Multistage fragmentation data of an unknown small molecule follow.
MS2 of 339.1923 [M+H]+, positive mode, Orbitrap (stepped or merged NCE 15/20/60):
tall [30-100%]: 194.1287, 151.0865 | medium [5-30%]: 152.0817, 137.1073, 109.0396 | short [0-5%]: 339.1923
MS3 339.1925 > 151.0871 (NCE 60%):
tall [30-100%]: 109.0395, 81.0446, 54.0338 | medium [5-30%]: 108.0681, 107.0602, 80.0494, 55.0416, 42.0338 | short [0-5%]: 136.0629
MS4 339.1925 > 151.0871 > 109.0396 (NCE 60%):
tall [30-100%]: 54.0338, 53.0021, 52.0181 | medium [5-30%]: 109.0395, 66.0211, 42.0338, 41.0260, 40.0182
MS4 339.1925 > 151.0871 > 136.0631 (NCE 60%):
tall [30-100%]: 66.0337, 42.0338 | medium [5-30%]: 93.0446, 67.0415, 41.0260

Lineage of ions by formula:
C18H23N6O+ -(C10H12N4)-> C8H11N2O+ -(C3H6)-> C5H5N2O+
C18H23N6O+ -(C10H12N4)-> C8H11N2O+ -(CH3)-> C7H8N2O+
Formula: C18H22N6O
Smiles: CC(C)c1cc(C(=O)NCCn2cc(-c3ccccc3)nn2)n(C)n1
